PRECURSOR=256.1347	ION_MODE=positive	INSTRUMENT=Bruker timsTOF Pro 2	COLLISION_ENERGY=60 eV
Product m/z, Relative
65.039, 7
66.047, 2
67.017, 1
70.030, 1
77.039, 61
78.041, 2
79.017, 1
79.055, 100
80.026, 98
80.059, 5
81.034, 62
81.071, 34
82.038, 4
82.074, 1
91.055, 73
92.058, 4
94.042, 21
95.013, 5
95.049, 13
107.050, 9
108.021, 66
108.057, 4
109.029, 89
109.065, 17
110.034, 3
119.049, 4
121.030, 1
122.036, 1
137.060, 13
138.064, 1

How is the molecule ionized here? [M+H]+
Which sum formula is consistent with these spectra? C13H18FNO3
Any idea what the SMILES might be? CCCc1occc1C(=O)N1CCOC(CF)C1
Name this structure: 2-(fluoromethyl)-4-(2-propylfuran-3-carbonyl)morpholine
